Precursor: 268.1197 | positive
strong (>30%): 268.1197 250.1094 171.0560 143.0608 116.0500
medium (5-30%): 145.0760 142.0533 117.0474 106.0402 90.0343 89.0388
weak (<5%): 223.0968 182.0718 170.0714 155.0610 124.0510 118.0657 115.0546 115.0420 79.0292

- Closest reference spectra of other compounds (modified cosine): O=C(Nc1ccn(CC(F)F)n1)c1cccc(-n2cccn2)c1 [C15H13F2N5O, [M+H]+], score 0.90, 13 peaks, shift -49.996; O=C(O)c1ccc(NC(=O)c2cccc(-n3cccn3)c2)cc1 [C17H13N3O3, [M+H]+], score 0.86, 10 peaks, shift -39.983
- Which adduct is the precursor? [M+H]+
- What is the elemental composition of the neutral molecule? C14H13N5O
- Formula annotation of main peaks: 250.1094 C14H12N5+; 171.0560 C10H7N2O+; 143.0608 C9H7N2+; 142.0533 C9H6N2+; 89.0388 C7H5+
- Which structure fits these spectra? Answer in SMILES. Cc1c[nH]nc1NC(=O)c1cccc(-n2cccn2)c1
- Instrument: Bruker timsTOF Pro 2
- CE: 20/40/60 eV combined
- CCS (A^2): 165.1
